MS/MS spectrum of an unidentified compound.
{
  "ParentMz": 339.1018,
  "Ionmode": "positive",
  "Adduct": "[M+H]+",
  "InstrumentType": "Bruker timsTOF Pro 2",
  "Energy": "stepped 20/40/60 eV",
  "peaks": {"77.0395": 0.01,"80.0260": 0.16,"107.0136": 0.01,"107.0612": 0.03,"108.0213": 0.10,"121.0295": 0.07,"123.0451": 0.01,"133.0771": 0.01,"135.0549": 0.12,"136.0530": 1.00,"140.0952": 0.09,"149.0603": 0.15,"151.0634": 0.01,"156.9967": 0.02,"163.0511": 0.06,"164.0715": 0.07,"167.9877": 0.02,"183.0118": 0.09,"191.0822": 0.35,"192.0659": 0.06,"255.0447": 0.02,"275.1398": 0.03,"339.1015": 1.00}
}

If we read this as [M+H]+, the neutral should be 339.1018 - 1.0073 = 338.0945 Da.
Mass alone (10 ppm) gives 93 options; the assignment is C15H18N2O5S, error +2.6 ppm, RDBE 8.
Peak-by-peak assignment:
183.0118 C8H7O3S+, loss of C7H12N2O2
140.0952 C7H12N2O+, loss of C8H7O4S
136.0530 C8H8O2+, loss of C7H11N2O3S
121.0295 C7H5O2+, loss of C8H14N2O3S
108.0213 C6H4O2+, loss of C9H15N2O3S
80.0260 C5H4O+, loss of C10H15N2O4S
These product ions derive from CC(C)(C)c1nc(CS(=O)(=O)c2ccc3c(c2)OCCO3)no1, molecular formula C15H18N2O5S.
